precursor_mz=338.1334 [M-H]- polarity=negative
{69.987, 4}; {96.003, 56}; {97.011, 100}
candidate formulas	C19H21N3OS (+0.4 ppm), C21H19F2NO (-8.2 ppm), C11H22FN5O4S (+8.9 ppm); 48 CHNOPSFCl formulas within 10 ppm
formula	C19H21N3OS
smiles	O=C(NC1C2CCC1Cc1ccccc1C2)c1snnc1C1CC1
instrument	Bruker timsTOF Pro 2
collision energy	60 eV
ccs	195.2
